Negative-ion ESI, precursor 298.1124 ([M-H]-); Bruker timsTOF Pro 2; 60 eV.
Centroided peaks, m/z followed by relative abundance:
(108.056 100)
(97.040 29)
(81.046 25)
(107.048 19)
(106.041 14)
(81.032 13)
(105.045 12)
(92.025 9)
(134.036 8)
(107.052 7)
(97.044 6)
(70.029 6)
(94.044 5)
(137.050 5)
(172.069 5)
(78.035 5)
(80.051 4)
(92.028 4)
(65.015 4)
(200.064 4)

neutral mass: 299.1194
precursor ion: C12H14F2N5O2-
fragments: 108.056 C5H6N3-; 106.041 C5H4N3-; 105.045 C6H5N2-; 97.040 C4H5N2O-; 81.046 C4H5N2-
formula: C12H15F2N5O2
rdbe: 7
groups: amide, aniline nitrogen, pyrazole
smiles: Cc1cc(NC(=O)C(C)Nc2cnn(CC(F)F)c2)on1
name: 2-{[1-(2,2-difluoroethyl)-1H-pyrazol-4-yl]amino}-N-(3-methyl-1,2-oxazol-5-yl)propanamide
